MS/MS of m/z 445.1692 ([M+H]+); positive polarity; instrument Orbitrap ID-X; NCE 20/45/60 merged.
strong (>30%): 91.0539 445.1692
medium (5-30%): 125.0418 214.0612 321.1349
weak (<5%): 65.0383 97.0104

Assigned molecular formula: C25H24N4O2S
Annotated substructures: amide; lactam; benzene ring; thiophene; imidazole
Output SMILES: CCC(NC(=O)c1ccc2c(c1)nc1n2CCN(Cc2ccccc2)C1=O)c1cccs1
